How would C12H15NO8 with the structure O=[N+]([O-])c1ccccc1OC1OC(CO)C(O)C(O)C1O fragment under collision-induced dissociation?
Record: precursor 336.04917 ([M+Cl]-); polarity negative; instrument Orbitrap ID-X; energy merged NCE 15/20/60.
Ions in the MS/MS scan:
MZ, intensity [%], label
45.99298, 2, NO2-
108.02125, 12, 
138.01925, 100, C6H4NO3-
